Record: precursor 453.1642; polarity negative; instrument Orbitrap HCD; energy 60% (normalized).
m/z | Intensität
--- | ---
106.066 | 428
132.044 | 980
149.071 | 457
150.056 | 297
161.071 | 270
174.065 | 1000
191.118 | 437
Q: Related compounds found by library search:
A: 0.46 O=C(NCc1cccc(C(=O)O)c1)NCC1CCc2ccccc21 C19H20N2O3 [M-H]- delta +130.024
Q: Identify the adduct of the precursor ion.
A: [M-H]-
Q: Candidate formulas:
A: C20H22N8O5 (+0.4 ppm), C18H31ClN2O9 (-0.7 ppm), C17H23FN8O6 (-2.2 ppm), C23H21F3N6O (-3.1 ppm), C17H35Cl2F2N2O3P (-3.4 ppm); 122 CHNOPSFCl formulas within 5 ppm
Q: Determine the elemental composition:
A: C20H22N8O5
Q: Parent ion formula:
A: C20H21N8O5-
Q: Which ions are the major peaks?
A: 191.118 C11H15N2O-, 161.071 C9H9N2O-, 150.056 C8H8NO2-, 149.071 C8H9N2O-, 106.066 C7H8N-
Q: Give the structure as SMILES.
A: CN(Cc1cnc2nc(N)nc(N)c2n1)c1ccc(C(=O)NC(CCC(=O)O)C(=O)O)cc1
Q: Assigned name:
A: methotrexate
